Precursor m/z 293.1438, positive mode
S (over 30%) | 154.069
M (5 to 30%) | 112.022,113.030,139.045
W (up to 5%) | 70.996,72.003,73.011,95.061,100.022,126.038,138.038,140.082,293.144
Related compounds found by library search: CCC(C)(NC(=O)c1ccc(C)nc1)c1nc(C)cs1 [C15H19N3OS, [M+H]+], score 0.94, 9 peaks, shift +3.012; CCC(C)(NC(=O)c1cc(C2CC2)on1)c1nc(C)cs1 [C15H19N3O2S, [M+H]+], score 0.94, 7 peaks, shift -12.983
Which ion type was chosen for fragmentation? [M+H]+
Q: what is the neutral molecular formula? C14H20N4OS
Can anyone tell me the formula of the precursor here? C14H21N4OS+
List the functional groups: amide; pyrazole; thiazole
Proposed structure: CCC(C)(NC(=O)C(C)n1cccn1)c1nc(C)cs1
Instrument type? Bruker timsTOF Pro 2
Collision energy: 20/40/60 eV combined
CCS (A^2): 163.3
